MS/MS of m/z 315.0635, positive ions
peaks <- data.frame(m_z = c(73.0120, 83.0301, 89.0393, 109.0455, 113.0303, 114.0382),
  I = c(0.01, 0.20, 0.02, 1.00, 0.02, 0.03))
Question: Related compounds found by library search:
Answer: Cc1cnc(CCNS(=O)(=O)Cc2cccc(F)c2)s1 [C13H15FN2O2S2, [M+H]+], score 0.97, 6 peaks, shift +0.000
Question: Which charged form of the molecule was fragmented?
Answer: [M+H]+
Question: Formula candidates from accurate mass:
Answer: C10H12Cl2N8 (+0.1 ppm), C13H15FN2O2S2 (+1.0 ppm), C10H16FO8P (-1.5 ppm), C7H13Cl2FN8O (-3.6 ppm); 82 CHNOPSFCl formulas within 10 ppm
Question: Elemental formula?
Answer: C13H15FN2O2S2
Question: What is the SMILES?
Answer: Cc1cnc(CCNS(=O)(=O)Cc2ccccc2F)s1
Question: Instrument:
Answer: Bruker timsTOF Pro 2
Question: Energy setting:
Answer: 60 eV
Question: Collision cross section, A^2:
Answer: 165.7
